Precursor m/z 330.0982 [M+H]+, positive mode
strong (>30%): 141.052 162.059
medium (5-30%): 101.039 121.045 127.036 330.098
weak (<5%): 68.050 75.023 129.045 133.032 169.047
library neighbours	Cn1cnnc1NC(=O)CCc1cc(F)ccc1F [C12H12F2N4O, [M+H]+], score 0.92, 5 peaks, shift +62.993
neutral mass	329.0897
candidate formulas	C15H15ClF3N3 (+0.8 ppm), C15H17F2NO3S (+3.7 ppm), C11H16FN7S2 (+5.0 ppm), C18H16FNO2S (+7.1 ppm); 61 CHNOPSFCl formulas within 10 ppm
formula	C15H17F2NO3S
precursor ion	C15H18F2NO3S+
smiles	N1(C(=O)CCc2cc(F)ccc2F)CC2CCS(=O)(=O)C2C1
instrument	Bruker timsTOF Pro 2
collision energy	stepped 20/40/60 eV
ccs	170.8
